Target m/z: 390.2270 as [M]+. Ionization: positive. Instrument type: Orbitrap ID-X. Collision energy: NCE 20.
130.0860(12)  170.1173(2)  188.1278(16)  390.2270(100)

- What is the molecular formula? C22H32NO5+
- The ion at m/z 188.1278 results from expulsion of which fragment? C13H14O2
- Assigned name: Sofpironium
- Structure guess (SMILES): CCOC(=O)C[N+]1(C)CCC(OC(=O)C(O)(c2ccccc2)C2CCCC2)C1
